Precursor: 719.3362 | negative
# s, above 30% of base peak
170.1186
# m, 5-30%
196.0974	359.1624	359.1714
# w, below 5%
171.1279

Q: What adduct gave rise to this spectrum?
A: [2M-H]-
Q: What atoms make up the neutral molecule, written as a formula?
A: C16H28N2O5S
Q: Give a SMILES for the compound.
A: CC(NC(=O)NCC1CCCCS1(=O)=O)C1CC(C(=O)O)C1(C)C
Q: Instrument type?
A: Bruker timsTOF Pro 2
Q: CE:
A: 60 eV
Q: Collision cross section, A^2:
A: 265.2
